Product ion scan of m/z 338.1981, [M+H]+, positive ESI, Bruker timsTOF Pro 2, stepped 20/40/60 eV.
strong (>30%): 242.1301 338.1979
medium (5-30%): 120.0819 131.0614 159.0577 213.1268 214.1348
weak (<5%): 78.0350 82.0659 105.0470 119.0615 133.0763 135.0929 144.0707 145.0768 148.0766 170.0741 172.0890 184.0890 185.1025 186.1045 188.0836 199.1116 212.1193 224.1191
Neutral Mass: 337.1903
Precursor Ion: C19H24N5O+
Fragments: 242.1301 C14H16N3O+, 214.1348 C13H16N3+, 159.0577 C9H7N2O+, 131.0614 C8H7N2+, 120.0819 C8H10N+
Formula: C19H23N5O
Rdbe: 11
Groups: tertiary amine, pyridine, pyrrolidine, pyrazole, pyrimidine
Smiles: Cc1cc(C)n(CC2CCCN2Cc2cc(=O)n3ccccc3n2)n1
